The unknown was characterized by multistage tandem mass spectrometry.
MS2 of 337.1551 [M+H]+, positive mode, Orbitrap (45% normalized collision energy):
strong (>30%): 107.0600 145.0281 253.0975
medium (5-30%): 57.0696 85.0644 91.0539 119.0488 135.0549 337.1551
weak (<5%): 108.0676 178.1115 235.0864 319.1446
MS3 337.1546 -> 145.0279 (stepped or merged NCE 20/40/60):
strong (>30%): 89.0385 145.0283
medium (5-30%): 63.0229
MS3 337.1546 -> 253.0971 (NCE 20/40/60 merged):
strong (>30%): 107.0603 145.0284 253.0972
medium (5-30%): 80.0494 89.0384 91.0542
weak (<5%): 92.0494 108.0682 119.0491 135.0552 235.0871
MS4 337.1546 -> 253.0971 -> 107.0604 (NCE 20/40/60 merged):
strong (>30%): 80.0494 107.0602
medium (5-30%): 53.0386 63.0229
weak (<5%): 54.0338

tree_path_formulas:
C20H21N2O3+ -(C11H16N2O)-> C9H5O2+
C20H21N2O3+ -(C5H8O)-> C15H13N2O2+ -(C9H6O2)-> C6H7N2+
Formula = C20H20N2O3
Smiles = CC(C)CC(=O)Nc1ccc(NC(=O)c2cc3ccccc3o2)cc1
